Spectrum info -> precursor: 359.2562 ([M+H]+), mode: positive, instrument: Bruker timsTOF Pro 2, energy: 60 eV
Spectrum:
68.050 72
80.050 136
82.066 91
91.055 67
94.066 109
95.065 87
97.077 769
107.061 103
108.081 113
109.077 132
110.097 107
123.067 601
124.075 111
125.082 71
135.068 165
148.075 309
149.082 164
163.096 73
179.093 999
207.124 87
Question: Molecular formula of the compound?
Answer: C19H30N6O
Question: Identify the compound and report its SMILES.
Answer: C1CC12COCCN(c1nnc(Cn3nc(C)cc3C)n1CC(C)C)C2
